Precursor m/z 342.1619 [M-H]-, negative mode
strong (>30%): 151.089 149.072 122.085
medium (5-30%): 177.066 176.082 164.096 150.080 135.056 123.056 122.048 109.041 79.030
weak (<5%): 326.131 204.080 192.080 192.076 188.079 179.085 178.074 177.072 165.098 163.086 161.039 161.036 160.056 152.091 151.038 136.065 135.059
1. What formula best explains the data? C19H22FN3O2
2. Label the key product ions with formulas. 150.080 C8H10N2O-; 149.072 C8H9N2O-; 122.085 C7H10N2-
3. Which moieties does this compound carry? amide; benzene ring; pyrrolidine; pyrimidine; aryl fluoride
4. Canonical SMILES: Cc1nc(C(C)C)[nH]c(=O)c1C(=O)N1CCC(c2ccc(F)cc2)C1
5. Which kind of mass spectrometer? Bruker timsTOF Pro 2
6. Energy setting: 60 eV
7. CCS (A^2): 187.7
